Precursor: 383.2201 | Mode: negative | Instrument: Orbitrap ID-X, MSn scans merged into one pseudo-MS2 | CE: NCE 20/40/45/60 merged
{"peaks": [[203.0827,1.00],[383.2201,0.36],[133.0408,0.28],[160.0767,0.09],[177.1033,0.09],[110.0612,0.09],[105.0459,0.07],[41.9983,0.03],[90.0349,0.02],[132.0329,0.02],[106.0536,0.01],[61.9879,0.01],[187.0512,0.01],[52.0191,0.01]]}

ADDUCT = [M-H]-
CANDIDATE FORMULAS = C20H28N6O2 (0.0 ppm), C18H37ClO6 (-1.3 ppm), C17H32ClF3N4 (+1.6 ppm), C19H32F4O3 (-3.6 ppm); 25 CHNOPSFCl formulas within 5 ppm
FORMULA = C20H28N6O2
SMILES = C1CN(C(=O)Nc2ccc(NC(=O)C(C)C)cc2)CCN1Cc1nccn1C
